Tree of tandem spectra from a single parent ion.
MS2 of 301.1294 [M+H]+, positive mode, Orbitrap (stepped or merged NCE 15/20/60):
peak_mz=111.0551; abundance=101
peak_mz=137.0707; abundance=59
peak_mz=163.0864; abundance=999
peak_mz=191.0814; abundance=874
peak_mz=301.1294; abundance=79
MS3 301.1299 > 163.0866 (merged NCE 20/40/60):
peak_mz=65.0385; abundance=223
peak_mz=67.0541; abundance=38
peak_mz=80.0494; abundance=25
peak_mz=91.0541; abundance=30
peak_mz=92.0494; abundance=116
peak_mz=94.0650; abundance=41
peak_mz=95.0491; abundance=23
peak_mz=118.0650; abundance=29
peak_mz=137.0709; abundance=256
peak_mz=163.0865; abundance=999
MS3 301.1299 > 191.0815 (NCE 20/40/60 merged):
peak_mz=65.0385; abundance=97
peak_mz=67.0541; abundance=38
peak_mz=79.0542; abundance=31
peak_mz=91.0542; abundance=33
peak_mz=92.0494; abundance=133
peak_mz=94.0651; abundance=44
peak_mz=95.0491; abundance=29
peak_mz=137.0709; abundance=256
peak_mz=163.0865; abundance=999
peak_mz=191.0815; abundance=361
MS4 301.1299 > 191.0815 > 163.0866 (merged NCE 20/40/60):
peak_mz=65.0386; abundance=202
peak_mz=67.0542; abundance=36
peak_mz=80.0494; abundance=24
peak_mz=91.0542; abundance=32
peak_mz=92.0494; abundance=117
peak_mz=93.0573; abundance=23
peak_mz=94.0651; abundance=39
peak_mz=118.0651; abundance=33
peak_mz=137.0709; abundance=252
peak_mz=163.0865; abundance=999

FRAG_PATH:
C15H17N4O3+ -(C6H6N2O2)-> C9H11N2O+
C15H17N4O3+ -(C5H6N2O)-> C10H11N2O2+ -(CO)-> C9H11N2O+
Predicted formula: C15H16N4O3
SMILES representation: C1Cc2cc(=O)n(C(C)C(=O)Nc3ncccc3O)nc2C1
